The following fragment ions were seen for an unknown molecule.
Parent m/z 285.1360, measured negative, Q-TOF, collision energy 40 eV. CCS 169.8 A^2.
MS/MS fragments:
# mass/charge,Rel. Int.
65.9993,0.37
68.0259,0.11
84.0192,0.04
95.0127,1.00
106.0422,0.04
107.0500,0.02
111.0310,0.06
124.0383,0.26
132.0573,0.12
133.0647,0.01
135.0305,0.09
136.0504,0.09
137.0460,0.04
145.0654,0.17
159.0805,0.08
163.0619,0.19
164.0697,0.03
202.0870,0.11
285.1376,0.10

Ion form [M-H]-; neutral M computed as 285.1360 + 1.0073 = 286.1433.
24 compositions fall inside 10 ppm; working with C15H18N4O2 (+1.1 ppm; RDBE 9).
Working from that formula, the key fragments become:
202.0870 C12H12NO2-, loss of C3H5N3
163.0619 C7H7N4O-, loss of C8H10O
145.0654 C10H9O-, loss of C5H8N4O
136.0504 C6H6N3O-, loss of C9H11NO
68.0259 C2H2N3-, loss of C13H15NO2
Fragment-to-structure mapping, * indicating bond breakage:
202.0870 *Oc1ccccc1CC1CCCN1C(*)=O
163.0619 *C1CCCN1C(=O)c1c[nH]nn1
145.0654 *CC(*)Cc1ccccc1OC
68.0259 *c1c[nH]nn1
Answer: C15H18N4O2, O=C(c1c[nH]nn1)N1CCCC1Cc1ccccc1OC
Isomers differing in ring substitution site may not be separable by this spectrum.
